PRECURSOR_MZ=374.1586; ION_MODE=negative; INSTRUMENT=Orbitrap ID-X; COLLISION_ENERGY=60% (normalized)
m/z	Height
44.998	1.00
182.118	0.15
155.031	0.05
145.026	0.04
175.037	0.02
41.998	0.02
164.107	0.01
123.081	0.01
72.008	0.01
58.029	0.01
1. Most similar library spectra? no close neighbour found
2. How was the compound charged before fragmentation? [M+HCOO]-
3. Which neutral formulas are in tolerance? C17H22F3NO2 (+0.4 ppm), C12H23ClF3N5 (+3.0 ppm), C20H21F2NO (+3.9 ppm), C13H24N5O3P (-3.9 ppm); 18 CHNOPSFCl formulas within 5 ppm
4. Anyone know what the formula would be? C17H22F3NO2
5. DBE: 6
6. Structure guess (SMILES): C1CCCCC1CC(=O)NCC(O)c1ccc(C(F)(F)F)cc1
